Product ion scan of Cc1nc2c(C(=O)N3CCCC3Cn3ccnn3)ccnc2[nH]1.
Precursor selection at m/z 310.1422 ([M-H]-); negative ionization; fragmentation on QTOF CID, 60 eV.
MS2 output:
m/z,INTENSITY,ion
68.026,12,C2H2N3-
116.026,38,C6H2N3-
131.050,100,
132.057,74,C7H6N3-
144.061,3,
145.066,32,
157.051,4,C8H5N4-
157.056,2,
158.074,4,
170.060,2,
241.111,2,C13H13N4O-
